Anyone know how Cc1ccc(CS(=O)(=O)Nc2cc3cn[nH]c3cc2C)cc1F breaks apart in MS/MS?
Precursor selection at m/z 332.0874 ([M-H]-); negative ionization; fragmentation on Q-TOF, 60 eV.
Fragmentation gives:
63.9626 <26>; 109.0458 <10>; 117.0449 <96>; 130.0403 <27>; 142.0389 <9>; 144.0562 <35>; 144.0586 <8>; 145.0639 <100>; 145.0709 <15>; 158.0608 <9>
